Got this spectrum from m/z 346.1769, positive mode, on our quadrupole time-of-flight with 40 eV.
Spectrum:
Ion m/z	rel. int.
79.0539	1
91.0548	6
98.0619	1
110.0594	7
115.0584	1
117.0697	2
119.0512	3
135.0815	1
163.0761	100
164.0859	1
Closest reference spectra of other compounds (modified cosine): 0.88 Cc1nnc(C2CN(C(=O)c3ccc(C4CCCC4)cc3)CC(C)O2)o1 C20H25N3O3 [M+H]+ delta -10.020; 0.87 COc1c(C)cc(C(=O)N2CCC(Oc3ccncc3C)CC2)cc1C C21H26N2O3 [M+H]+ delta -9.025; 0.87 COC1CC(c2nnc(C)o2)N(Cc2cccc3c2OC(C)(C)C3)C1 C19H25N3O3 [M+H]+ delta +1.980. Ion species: [M+H]+. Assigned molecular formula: C18H23N3O4. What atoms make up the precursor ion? C18H24N3O4+. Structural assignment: Cc1noc(C)c1CN(C)C(=O)NC(C)c1ccc2c(c1)OCCO2.
